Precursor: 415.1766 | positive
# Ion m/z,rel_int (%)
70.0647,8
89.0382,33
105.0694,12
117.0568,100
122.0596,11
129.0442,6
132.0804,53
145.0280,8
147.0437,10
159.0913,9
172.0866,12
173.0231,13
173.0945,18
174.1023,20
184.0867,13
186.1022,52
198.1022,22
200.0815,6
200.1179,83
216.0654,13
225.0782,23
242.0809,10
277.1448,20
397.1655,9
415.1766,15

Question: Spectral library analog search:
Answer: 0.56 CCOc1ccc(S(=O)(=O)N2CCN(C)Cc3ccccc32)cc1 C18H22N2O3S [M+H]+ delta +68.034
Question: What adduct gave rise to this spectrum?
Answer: [M+H]+
Question: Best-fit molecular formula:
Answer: C24H22N4O3
Question: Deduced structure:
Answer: Cc1ccc(-n2ccnc2N2CCN(C(=O)c3cc(=O)c4ccccc4o3)CC2)cc1
Question: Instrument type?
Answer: Orbitrap ID-X
Question: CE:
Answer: NCE 60%
